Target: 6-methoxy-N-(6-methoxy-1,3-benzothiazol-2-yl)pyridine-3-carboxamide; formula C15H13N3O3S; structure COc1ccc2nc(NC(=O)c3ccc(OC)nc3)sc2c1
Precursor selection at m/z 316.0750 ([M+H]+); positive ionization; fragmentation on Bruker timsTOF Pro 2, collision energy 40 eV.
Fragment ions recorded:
S 30-100%: [136.0398 [C7H6NO2+]]
M 5-30%: [95.0130	108.0447 [C6H6NO+]]
W 0-5%: [80.0496 [C5H6N+]	93.0211 [C5H3NO+]	110.0603 [C6H8NO+]	122.0240 [C6H4NO2+]	284.0485 [C14H10N3O2S+]]
Ion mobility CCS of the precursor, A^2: 171.9
